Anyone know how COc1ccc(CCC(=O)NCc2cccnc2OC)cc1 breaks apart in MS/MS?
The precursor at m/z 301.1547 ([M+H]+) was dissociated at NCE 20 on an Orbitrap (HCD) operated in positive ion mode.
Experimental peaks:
high [over 30%]	122.060 [C7H8NO+]; 301.155 [C17H21N2O3+]
mid [5 to 30%]	108.044 [C6H6NO+]; 110.060 [C6H8NO+]; 125.071 [C6H9N2O+]; 139.086 [C7H11N2O+]
low [up to 5%]	94.065 [C6H8N+]; 121.064 [C8H9O+]; 175.075 [C11H11O2+]; 269.129 [C16H17N2O2+]; 284.129 [C17H18NO3+]
